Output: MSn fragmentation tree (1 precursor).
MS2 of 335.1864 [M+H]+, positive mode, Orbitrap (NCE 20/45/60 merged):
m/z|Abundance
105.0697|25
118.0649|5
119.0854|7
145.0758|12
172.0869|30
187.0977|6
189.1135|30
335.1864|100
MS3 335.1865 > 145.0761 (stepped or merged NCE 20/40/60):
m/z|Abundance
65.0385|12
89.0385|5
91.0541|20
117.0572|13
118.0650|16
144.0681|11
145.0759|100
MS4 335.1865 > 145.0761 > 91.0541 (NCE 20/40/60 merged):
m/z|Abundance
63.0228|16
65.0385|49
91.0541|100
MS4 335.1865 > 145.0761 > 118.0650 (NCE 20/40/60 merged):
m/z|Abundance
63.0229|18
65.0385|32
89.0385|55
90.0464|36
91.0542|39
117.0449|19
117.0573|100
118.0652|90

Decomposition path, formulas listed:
C20H23N4O+ -(C11H14N2O)-> C9H9N2+ -(C2H2N2)-> C7H7+
C20H23N4O+ -(C11H14N2O)-> C9H9N2+ -(CHN)-> C8H8N+
1. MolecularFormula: C20H22N4O
2. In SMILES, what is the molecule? c1(CCC(=O)NCc2cncc(-c3ccnn3C)c2)ccccc1C
